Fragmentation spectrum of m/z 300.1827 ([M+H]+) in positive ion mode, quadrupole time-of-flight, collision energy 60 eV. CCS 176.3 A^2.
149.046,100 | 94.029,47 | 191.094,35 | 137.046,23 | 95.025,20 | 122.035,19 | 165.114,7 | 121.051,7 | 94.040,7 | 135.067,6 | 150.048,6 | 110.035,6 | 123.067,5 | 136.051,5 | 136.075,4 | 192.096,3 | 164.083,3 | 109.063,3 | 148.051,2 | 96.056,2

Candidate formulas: C16H21N5O (+2.7 ppm), C15H25NO5 (+7.2 ppm), C12H27ClFN3O2 (-7.2 ppm); 15 CHNOPSFCl formulas within 10 ppm
Proposed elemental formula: C16H21N5O
Composition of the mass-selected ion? C16H22N5O+
Assigned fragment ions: 191.094 C9H11N4O+; 165.114 C8H13N4+; 149.046 C6H5N4O+; 137.046 C5H5N4O+; 122.035 C5H4N3O+; 121.051 C5H5N4+; 94.040 C4H4N3+; 94.029 C5H4NO+
Substructure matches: amide, pyrrolidine, pyrimidine
Any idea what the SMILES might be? CC(C)n1cccc1C(=O)Nc1cncnc1N1CCCC1
Putative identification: 1-(propan-2-yl)-N-[4-(pyrrolidin-1-yl)pyrimidin-5-yl]-1H-pyrrole-2-carboxamide
